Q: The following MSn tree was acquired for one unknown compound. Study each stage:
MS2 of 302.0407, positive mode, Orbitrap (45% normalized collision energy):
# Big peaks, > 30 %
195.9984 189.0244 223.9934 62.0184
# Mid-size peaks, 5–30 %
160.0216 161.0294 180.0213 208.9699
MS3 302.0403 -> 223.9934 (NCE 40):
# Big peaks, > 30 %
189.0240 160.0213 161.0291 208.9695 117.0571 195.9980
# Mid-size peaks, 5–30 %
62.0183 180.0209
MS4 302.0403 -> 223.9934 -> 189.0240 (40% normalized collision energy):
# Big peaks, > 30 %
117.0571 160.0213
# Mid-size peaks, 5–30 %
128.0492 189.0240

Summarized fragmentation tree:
C16H13ClNOS+ -(C6H6)-> C10H7ClNOS+ -(Cl)-> C10H7NOS+
Selected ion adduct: [M+H]+. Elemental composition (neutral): C16H12ClNOS. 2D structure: Cn1c(=O)c(Sc2ccccc2)c(Cl)c2ccccc21.
